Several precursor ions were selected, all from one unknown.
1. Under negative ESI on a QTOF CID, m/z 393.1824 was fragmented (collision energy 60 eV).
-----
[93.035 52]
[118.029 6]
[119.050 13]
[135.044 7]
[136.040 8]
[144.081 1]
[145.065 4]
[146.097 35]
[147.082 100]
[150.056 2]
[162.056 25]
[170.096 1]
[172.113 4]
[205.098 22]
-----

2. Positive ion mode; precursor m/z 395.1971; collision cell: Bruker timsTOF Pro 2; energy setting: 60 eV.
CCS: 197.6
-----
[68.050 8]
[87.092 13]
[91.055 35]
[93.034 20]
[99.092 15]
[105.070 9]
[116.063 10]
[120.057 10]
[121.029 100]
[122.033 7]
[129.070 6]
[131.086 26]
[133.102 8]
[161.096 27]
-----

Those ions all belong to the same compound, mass 394.1897 from 393.1824 as [M-H]-; 394.1898 from 395.1971 as [M+H]+.
{"formula": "C23H26N2O4", "fragments": "from the [M-H]- precursor, 205.098 C11H13N2O2-, 162.056 C9H8NO2-, 147.082 C10H11O-, 146.097 C10H12N-, 93.035 C6H5O-", "smiles": "O=C(COc1ccc2c(c1)CCCC2)N1CCN(C(=O)c2ccccc2O)CC1"}
